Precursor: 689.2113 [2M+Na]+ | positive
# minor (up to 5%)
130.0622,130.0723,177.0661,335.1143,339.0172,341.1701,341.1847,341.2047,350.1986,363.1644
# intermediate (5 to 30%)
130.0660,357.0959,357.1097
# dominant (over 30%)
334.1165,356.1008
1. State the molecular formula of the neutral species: C19H15N3O3
2. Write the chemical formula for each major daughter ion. 356.1008 C19H15N3NaO3+, 130.0660 C9H8N+
3. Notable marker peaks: 130.0660 = indolylmethyl (quinolinium)
4. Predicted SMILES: CN1C(=O)c2ccc(NC(=O)Cc3c[nH]c4ccccc34)cc2C1=O
5. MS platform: Bruker timsTOF Pro 2
6. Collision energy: 40 eV
7. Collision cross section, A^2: 258.4
